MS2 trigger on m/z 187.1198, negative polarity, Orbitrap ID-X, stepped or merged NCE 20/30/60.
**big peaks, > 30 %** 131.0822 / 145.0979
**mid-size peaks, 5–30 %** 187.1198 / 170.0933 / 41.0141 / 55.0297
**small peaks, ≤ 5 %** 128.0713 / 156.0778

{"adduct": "[M-H]-", "formula": "C7H16N4O2", "precursor_ion": "C7H15N4O2-", "fragments": "170.0933 C7H12N3O2-, 131.0822 C5H11N2O2-, 41.0141 CHN2-"}
